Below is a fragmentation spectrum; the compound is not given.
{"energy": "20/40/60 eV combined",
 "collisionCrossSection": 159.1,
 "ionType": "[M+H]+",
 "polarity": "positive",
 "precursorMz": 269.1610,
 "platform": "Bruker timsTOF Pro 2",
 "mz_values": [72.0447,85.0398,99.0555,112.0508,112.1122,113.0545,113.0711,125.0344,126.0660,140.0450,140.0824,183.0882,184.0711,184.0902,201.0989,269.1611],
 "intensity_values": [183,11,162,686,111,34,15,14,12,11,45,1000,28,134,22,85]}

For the [M+H]+ case the neutral comes to 269.1610 - 1.0073 = 268.1537 Da.
Q: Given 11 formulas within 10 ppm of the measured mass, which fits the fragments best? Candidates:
C12H20N4O3 +0.7 ppm, 93%
C10H22F2N4S +1.5 ppm, 56%
C7H21ClN8O +3.9 ppm, 55%
C10H25N2O4P -5.5 ppm, 85%
C10H19F3N4O +9.8 ppm, 62%
C12H20N4O3 is favoured by the fragmentation data (+0.7 ppm; RDBE 5).
Peak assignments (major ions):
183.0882 C7H11N4O2+, loss of C5H10O
112.1122 C7H14N+, loss of C5H7N3O3
112.0508 C4H6N3O+, loss of C8H15NO2
72.0447 C3H6NO+, loss of C9H15N3O2
Likely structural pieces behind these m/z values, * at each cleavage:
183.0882 *CCN(*)C(=O)Cn1ncn(C)c1=O
112.0508 *Cn1ncn(C)c1=O
Output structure C1OCCN(C(=O)Cn2ncn(C)c2=O)C1(C)CC, formula C12H20N4O3.
